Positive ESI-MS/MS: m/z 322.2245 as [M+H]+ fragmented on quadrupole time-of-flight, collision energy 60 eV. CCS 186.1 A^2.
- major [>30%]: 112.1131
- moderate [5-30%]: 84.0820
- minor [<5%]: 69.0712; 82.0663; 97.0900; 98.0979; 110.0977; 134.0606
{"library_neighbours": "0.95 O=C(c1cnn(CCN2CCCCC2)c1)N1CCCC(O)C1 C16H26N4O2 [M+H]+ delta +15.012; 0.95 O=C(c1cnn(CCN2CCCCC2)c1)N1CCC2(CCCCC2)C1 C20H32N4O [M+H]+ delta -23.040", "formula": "C16H27N5O2", "smiles": "CC1(NC(=O)Nc2cnn(CCN3CCCCC3)c2)CCOC1", "name": "3-(3-methyloxolan-3-yl)-1-{1-[2-(piperidin-1-yl)ethyl]-1H-pyrazol-4-yl}urea"}
